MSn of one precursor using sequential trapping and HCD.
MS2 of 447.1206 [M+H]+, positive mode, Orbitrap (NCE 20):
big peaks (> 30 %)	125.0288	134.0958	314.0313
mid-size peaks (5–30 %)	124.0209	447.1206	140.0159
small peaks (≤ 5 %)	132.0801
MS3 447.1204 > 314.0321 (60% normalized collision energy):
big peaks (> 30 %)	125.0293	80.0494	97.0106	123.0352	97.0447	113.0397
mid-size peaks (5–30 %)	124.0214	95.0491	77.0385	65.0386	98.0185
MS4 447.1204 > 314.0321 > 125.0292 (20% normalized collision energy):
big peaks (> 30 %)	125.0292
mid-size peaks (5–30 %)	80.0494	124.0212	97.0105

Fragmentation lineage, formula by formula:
C22H24FN2O3S2+ -(C9H11N)-> C13H13FNO3S2+ -(C7H6FO3S)-> C6H7NS+
Q: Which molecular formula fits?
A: C22H23FN2O3S2
Q: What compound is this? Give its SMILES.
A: COc1ccc(F)cc1S(=O)(=O)NCC(c1cccs1)N1CCc2ccccc2C1
